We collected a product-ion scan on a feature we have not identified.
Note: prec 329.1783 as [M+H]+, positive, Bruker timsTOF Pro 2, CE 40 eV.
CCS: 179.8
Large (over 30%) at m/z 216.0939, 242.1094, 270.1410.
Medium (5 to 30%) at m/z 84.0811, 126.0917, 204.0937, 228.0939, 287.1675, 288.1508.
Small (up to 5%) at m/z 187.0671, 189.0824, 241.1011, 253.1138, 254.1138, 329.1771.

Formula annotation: C18H21FN4O. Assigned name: N-{1-[6-(3-fluorophenyl)-4-methylpyridazin-3-yl]piperidin-3-yl}acetamide. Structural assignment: CC(=O)NC1CCCN(c2nnc(-c3cccc(F)c3)cc2C)C1.
